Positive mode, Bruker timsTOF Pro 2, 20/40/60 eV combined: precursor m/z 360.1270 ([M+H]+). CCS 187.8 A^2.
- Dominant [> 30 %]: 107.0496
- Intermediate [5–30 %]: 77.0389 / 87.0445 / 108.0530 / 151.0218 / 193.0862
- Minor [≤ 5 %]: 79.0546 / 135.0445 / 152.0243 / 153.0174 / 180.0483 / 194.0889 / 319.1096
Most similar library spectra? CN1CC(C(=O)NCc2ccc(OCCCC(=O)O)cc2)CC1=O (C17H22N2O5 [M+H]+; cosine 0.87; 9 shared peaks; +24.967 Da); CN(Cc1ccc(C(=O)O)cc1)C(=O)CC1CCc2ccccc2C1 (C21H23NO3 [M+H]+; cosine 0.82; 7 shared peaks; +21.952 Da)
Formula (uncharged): C19H21NO4S
Major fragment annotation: 193.0862 C11H13O3+; 180.0483 C9H10NOS+; 151.0218 C8H7OS+; 135.0445 C8H7O2+; 107.0496 C7H7O+; 87.0445 C4H7O2+; 77.0389 C6H5+
Which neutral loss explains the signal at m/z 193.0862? C8H9NOS
Characteristic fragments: 107.0496 = hydroxybenzyl, 77.0389 = phenyl
Tentative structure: O=C(O)CCCOc1ccc(CNC(=O)c2cc3c(s2)CCC3)cc1
